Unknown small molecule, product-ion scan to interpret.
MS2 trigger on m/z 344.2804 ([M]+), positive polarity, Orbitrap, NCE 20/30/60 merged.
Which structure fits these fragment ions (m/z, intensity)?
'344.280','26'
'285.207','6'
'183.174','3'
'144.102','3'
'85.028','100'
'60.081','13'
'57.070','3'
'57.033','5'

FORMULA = C19H38NO4+
NAME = Lauroylcarnitine
SMILES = CCCCCCCCCCCC(=O)OC(CC(=O)O)C[N+](C)(C)C
